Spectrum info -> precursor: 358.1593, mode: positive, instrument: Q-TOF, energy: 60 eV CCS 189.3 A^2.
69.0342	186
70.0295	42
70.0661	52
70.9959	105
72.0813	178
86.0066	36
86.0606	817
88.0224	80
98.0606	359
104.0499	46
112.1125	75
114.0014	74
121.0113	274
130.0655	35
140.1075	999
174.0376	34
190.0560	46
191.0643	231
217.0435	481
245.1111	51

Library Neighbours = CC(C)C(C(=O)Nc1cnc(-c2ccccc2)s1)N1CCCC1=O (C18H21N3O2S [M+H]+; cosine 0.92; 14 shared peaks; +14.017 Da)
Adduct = [M+H]+
Formula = C19H23N3O2S
Fragments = 217.0435 C11H9N2OS+; 191.0643 C10H11N2S+; 140.1075 C8H14NO+; 98.0606 C5H8NO+; 86.0606 C4H8NO+
Diagnostic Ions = 72.0813 = valine immonium; 70.0661 = pyrrolinium (proline/pyrrolidine immonium)
Groups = amide, lactam, benzene ring, thiazole
Smiles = Cc1nc(-c2ccccc2)sc1NC(=O)C(C(C)C)N1CCCC1=O
Name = 3-methyl-N-(4-methyl-2-phenyl-1,3-thiazol-5-yl)-2-(2-oxopyrrolidin-1-yl)butanamide
